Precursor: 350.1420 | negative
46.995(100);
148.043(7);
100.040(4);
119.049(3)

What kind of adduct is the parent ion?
[M-H]-
Monoisotopic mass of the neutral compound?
351.1504
Formula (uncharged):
C18H25NO4S
So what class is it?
Organic acids and derivatives / Carboxylic acids and derivatives
Please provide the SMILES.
CSCCC(NC(=O)Cc1ccc2c(c1)CCC(C)(C)O2)C(=O)O
Instrument:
Orbitrap ID-X
CE:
NCE 60
